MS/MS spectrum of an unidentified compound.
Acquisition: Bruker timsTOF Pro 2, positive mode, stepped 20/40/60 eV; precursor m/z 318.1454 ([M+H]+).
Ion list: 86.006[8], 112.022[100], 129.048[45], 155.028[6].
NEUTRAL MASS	317.1373
PRECURSOR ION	C14H22F2N3OS+
FORMULA	C14H21F2N3OS
RDBE	5
GROUPS	urea, thiazole
SMILES	C(C)(NC(=O)NC(C)c1nccs1)C1CCC(F)(F)CC1
